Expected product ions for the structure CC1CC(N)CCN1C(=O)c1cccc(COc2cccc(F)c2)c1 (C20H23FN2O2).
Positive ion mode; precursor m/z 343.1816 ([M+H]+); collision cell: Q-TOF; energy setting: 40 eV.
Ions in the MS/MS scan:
MZ: 89.039, h: 6
MZ: 90.047, h: 25
MZ: 118.042, h: 99
MZ: 201.072, h: 3
MZ: 229.067, h: 100
CCS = 181.1
